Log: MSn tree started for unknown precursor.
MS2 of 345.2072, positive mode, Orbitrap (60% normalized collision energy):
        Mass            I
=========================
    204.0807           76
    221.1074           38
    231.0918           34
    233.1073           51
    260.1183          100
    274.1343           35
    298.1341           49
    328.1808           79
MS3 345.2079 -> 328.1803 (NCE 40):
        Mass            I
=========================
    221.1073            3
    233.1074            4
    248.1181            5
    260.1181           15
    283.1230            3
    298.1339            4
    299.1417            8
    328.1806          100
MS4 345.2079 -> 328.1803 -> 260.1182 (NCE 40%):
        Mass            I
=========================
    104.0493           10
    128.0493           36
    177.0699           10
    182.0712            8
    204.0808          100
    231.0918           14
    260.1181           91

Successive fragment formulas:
C22H25N4+ -(H3N)-> C22H22N3+ -(C5H8)-> C17H14N3+
What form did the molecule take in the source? [M+H]+. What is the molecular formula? C22H24N4. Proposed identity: 1-(5,6-DIPHENYL-2-PYRAZINYL)-4-PIPERIDINEMETHANAMINE. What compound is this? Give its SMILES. NCC1CCN(c2cnc(-c3ccccc3)c(-c3ccccc3)n2)CC1.
